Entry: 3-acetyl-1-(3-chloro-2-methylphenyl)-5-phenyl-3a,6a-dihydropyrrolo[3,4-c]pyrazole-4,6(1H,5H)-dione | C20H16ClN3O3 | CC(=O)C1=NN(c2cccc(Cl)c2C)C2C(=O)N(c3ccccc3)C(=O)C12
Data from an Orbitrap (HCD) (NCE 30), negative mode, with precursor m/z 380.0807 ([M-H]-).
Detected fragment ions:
peak	peak_mz	Abund	Ion
1	132.0443	13	C8H6NO-
2	140.0263	11
3	164.0257	12
4	169.0401	11	C10H5N2O-
5	170.0478	14
6	179.0130	31
7	182.0362	39
8	186.0545	64	C11H8NO2-
9	191.0367	38	C10H8ClN2-
10	198.0418	13	C11H6N2O2-
11	219.0316	33	C11H8ClN2O-
12	233.0468	12	C12H10ClN2O-
13	249.0417	100	C12H10ClN2O2-
14	283.0626	20	C16H12ClN2O-
15	294.0782	11	C17H13ClN3-
16	352.0875	10
17	380.0781	12	C20H15ClN3O3-
